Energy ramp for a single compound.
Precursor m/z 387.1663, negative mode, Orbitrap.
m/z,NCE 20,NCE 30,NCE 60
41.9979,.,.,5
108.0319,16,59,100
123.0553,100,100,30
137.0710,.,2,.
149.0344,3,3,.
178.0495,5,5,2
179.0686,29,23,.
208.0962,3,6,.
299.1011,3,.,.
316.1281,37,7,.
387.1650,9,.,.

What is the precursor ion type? [M-H]-
Assign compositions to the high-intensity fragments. 316.1281 C16H18N3O4-, 123.0553 C6H7N2O-
Empirical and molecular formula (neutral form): C19H24N4O5
Structure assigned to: N-[(3,5-DIMETHOXYPHENYL)METHYL]-2-({5-[(ETHYLCARBAMOYL)AMINO]PYRIDIN-2-YL}OXY)ACETAMIDE
Canonical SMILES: CCNC(=O)Nc1ccc(OCC(=O)NCc2cc(OC)cc(OC)c2)nc1
